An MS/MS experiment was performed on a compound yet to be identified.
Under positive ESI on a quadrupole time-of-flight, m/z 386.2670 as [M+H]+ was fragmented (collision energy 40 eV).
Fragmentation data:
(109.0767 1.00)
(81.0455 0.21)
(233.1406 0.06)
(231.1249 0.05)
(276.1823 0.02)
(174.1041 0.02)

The [M+H]+ assignment implies a neutral mass of 386.2670 - 1.0073 = 385.2597 Da.
Mass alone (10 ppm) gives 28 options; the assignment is C20H31N7O, error +1.9 ppm, RDBE 9.
The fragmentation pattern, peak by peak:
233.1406 C12H17N4O+, loss of C8H15N3
231.1249 C12H15N4O+, loss of C8H17N3
109.0767 C6H9N2+, loss of C14H23N5O
81.0455 C4H5N2+, loss of C16H27N5O
Fragment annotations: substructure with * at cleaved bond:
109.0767 *Cc1cnn(CC)c1
This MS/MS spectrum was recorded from CCn1cc(CN(C)C(=O)c2nc(C)c(C)c(N3CCC(N(C)C)C3)n2)cn1, which has the formula C20H31N7O.
